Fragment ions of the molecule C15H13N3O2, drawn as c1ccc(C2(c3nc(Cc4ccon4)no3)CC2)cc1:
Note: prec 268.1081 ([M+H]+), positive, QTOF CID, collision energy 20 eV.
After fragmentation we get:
above 30% of base peak: 117.071 | 5-30%: 268.109 / 145.066 / 115.055
Ion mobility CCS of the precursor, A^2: 156.4
